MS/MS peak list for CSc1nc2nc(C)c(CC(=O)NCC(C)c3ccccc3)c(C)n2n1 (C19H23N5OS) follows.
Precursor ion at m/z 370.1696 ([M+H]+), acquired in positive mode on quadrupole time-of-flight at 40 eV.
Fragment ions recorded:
strong (>30%): 161.0829 [C8H9N4+] 207.0707 [C9H11N4S+] 235.0656 [C10H11N4OS+] 370.1701 [C19H24N5OS+]
medium (5-30%): 91.0550 [C7H7+] 118.0782 [C9H10+] 162.0902 [C10H12NO+] 189.0783 [C9H9N4O+] 204.0892 [C9H10N5O+] 206.1040 [C9H12N5O+] 250.0765 [C10H12N5OS+] 324.1832 [C18H22N5O+]
Collision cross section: 191.2
